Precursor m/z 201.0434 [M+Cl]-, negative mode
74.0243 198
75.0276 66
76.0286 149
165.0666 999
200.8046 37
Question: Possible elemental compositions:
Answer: C8H10N2O2 (-1.4 ppm)
Question: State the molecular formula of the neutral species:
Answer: C8H10N2O2
Question: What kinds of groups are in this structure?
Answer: carboxylic acid; imidazole
Question: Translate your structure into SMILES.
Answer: O=C(O)C1CCn2cncc2C1
Question: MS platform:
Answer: Orbitrap ID-X
Question: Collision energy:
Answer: 20% (normalized)
